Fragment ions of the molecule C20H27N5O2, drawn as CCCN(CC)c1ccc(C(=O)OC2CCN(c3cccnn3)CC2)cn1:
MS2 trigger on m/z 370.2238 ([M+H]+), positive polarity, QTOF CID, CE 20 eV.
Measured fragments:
Minor (0-5%): 209.128
Intermediate (5-30%): 108.056
Dominant (30-100%): 162.103,191.118,370.224
CCS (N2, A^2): 189.2
